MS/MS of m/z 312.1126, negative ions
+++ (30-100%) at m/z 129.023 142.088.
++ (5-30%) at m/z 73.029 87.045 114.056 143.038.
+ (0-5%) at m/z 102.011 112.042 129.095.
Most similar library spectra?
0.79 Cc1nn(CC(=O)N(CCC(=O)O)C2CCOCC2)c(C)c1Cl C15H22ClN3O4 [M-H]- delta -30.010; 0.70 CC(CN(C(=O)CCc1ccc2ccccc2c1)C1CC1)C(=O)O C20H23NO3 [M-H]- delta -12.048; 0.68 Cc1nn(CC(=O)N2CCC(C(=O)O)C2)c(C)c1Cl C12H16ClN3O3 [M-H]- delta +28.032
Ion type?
[M-H]-
Chemical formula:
C14H20ClN3O3
Structure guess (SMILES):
C(C(C)C(=O)O)N(C(=O)Cn1nc(C)c(Cl)c1C)C1CC1
MS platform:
Bruker timsTOF Pro 2
Energy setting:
60 eV
Collision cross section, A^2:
175.8
